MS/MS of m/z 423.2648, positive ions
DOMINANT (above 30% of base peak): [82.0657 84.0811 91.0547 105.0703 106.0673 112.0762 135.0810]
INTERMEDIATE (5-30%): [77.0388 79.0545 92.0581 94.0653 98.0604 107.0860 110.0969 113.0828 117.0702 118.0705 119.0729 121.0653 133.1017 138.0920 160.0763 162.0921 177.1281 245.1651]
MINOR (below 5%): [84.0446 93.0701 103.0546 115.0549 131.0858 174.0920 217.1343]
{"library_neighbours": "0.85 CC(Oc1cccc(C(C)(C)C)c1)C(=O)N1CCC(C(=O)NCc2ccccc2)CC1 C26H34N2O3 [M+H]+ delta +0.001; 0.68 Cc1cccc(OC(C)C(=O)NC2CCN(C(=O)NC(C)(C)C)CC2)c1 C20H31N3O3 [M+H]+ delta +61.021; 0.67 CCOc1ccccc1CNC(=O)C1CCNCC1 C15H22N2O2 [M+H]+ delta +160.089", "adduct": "[M+H]+", "candidate_formulas": "C26H34N2O3 (+1.4 ppm), C21H32F2N6O (-7.2 ppm), C22H30N8O (+7.7 ppm), C16H38N8OS2 (-8.2 ppm); 58 CHNOPSFCl formulas within 10 ppm", "formula": "C26H34N2O3", "diagnostic_ions": "91.0547 = benzyl/tropylium, 84.0811 = tetrahydropyridinium (piperidine type)", "smiles": "Cc1cc(OC(C)C(=O)N2CCC(C(=O)NCc3ccccc3)CC2)ccc1C(C)C", "name": "N-benzyl-1-{2-[3-methyl-4-(propan-2-yl)phenoxy]propanoyl}piperidine-4-carboxamide", "instrument": "Bruker timsTOF Pro 2", "collision_energy": "60 eV", "ccs": "210.3"}
